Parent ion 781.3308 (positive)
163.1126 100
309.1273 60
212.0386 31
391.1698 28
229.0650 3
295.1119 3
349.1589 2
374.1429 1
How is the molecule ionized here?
[2M+H]+
Q: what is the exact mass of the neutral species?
390.1613
What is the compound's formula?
C20H26N2O4S
Which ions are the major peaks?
212.0386 C9H10NO3S+; 163.1126 C11H15O+
Structural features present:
amide, sulfonamide, benzene ring, furan
Assigned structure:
Cc1ccc(C2CCCCCN2C(=O)c2cc(S(N)(=O)=O)cc(C)c2C)o1
Name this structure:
3,4-dimethyl-5-[2-(5-methylfuran-2-yl)azepane-1-carbonyl]benzene-1-sulfonamide
MS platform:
Bruker timsTOF Pro 2
Collision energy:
40 eV
Collision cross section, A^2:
265.2
